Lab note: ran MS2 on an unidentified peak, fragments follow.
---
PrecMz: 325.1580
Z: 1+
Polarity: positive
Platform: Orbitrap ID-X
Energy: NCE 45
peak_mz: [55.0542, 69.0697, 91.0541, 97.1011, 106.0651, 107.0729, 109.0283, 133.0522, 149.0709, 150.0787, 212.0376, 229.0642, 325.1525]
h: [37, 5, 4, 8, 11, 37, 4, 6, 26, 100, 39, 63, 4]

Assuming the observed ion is [M+H]+, M is 325.1580 - 1.0073 = 324.1507 Da.
Accurate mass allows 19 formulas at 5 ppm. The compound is C16H24N2O3S (-0.1 ppm, 6 rings plus double bonds).
Proposed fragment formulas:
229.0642 C9H13N2O3S+, loss of C7H12
212.0376 C9H10NO3S+, loss of C7H15N
150.0787 C8H10N2O+, loss of C8H15O2S
107.0729 C7H9N+, loss of C9H16NO3S
55.0542 C4H7+, loss of C12H18N2O3S
Pretty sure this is CN(c1ccc(C(=O)NC2CCCCCC2)cc1)S(C)(=O)=O - formula checks out as C16H24N2O3S.
